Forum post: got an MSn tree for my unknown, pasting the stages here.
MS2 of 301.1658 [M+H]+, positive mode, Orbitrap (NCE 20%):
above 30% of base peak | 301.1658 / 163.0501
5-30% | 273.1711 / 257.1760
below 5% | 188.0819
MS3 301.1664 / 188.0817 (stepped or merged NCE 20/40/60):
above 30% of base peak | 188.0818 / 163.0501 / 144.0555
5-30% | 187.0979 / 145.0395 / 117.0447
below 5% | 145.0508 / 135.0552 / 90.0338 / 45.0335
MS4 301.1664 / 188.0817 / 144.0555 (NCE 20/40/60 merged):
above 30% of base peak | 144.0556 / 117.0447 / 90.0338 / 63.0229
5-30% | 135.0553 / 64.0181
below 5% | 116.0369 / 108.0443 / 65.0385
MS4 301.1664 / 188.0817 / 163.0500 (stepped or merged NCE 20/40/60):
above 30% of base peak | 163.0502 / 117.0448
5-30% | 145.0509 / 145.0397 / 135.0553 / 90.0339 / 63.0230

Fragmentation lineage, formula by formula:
C16H21N4O2+, minus C6H11NO gives C10H10N3O+, minus C2H4O gives C8H6N3+
1. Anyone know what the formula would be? C16H20N4O2
2. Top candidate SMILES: N1CCN(C(=O)c2cc3cnccc3[nH]2)C(CC(C)C)C1=O
